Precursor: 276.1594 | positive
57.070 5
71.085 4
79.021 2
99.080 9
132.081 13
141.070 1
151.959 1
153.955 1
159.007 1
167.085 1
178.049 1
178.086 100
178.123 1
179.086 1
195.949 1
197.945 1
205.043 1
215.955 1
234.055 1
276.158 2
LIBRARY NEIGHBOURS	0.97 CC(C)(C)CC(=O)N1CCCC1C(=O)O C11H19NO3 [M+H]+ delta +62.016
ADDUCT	[M+H]+
NEUTRAL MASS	275.1521
CANDIDATE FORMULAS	C16H21NO3 (-0.1 ppm), C9H21N7OS (-2.6 ppm), C11H22ClN5O (+3.0 ppm), C10H22N5O2P (+3.7 ppm), C11H21F4NO2 (+4.7 ppm); 7 CHNOPSFCl formulas within 5 ppm
FORMULA	C16H21NO3
FRAGMENTS	178.086 C10H12NO2+, 132.081 C9H10N+, 99.080 C6H11O+, 71.085 C5H11+, 57.070 C4H9+
DIAGNOSTIC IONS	57.070 = butyl cation
SMILES	CC(C)(C)CC(=O)N1Cc2ccccc2CC1C(=O)O
INSTRUMENT	Orbitrap ID-X
COLLISION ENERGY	NCE 20%
